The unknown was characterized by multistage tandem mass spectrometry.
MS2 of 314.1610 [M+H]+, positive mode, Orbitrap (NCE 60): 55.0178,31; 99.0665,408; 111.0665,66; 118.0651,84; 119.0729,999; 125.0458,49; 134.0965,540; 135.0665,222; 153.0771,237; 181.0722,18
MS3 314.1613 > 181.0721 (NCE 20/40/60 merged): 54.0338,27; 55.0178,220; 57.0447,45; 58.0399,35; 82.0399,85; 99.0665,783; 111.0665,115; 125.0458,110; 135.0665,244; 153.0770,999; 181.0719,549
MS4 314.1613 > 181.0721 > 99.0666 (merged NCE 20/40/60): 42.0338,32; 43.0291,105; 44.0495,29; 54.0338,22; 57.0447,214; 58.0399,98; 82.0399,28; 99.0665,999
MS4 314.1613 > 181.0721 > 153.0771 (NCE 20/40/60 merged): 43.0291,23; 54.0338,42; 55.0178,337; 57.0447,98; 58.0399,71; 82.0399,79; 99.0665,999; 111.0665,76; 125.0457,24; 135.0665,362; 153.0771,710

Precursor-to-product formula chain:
C16H20N5O2+ -(C9H11N)-> C7H9N4O2+ -(C4H2O2)-> C3H7N4+
C16H20N5O2+ -(C9H11N)-> C7H9N4O2+ -(CO)-> C6H9N4O+
Formula	C16H19N5O2
Smiles	CCc1ccccc1N1CC(C(=O)Nc2n[nH]c(C)n2)CC1=O
